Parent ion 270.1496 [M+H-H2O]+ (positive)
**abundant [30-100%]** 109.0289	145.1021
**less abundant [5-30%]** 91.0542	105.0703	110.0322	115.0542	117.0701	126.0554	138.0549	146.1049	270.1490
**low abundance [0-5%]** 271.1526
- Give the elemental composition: C17H21NO3
- Rings/DBs: 8
- Top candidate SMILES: Cc1ccoc1C(=O)NCC(C)(CO)Cc1ccccc1
- MS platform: Bruker timsTOF Pro 2
- Collision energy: stepped 20/40/60 eV
- CCS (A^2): 158.6
